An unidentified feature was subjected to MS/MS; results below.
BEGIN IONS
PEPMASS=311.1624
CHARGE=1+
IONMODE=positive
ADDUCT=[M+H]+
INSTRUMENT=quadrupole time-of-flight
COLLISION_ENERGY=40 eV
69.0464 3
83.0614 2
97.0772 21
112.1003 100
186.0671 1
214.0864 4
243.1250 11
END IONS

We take [M+H]+, so the intact neutral weighs 311.1624 - 1.0073 = 310.1551 Da.
Accurate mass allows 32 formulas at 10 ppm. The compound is C16H18N6O (+2.9 ppm, 11 rings plus double bonds).
Identify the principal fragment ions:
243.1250 C13H15N4O+, loss of C3H4N2
214.0864 C11H10N4O+, loss of C5H9N2
112.1003 C6H12N2+, loss of C10H7N4O
97.0772 C5H9N2+, loss of C11H10N4O
Q: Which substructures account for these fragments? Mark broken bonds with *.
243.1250 *C1CN(C(=O)c2ccc(C#N)cn2)CCN1CC
214.0864 *C1CN(C(=O)c2ccc(C#N)cn2)CCN1*
112.1003 *C1CN(*)CCN1CC
97.0772 *CC(*)c1ncc[nH]1
Candidate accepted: N1(C(=O)c2ccc(C#N)cn2)CCN(CC)C(c2ncc[nH]2)C1, C16H18N6O.
